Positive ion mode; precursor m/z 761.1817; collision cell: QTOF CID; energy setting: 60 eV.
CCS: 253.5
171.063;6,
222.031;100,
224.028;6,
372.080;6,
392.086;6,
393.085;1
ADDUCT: [2M+Na]+
FORMULA: C16H17F2N3O3S
NAME: 1-{[5-({1-[4-(difluoromethoxy)phenyl]ethyl}sulfanyl)-1,3,4-oxadiazol-2-yl]methyl}pyrrolidin-2-one
SMILES: CC(Sc1nnc(CN2CCCC2=O)o1)c1ccc(OC(F)F)cc1
